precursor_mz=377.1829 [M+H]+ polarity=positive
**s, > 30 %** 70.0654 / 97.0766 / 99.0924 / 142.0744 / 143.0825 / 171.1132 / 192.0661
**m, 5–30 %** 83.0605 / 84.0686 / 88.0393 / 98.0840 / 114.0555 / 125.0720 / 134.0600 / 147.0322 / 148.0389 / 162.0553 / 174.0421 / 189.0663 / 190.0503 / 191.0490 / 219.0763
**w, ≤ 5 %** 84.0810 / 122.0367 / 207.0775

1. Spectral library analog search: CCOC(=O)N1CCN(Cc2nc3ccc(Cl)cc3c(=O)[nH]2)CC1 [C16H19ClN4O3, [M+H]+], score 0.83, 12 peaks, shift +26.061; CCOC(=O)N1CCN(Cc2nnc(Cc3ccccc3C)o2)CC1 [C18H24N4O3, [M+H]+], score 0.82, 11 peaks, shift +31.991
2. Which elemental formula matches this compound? C18H24N4O5
3. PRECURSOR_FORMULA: C18H25N4O5+
4. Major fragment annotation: 190.0503 C10H8NO3+; 189.0663 C10H9N2O2+; 171.1132 C8H15N2O2+; 143.0825 C6H11N2O2+; 142.0744 C6H10N2O2+; 99.0924 C5H11N2+; 97.0766 C5H9N2+; 70.0654 C4H8N+
5. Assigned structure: CCOC(=O)N1CCN(Cc2nc3cc(OC)c(OC)cc3c(=O)[nH]2)CC1
6. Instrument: Bruker timsTOF Pro 2
7. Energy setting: 60 eV
8. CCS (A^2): 190.6
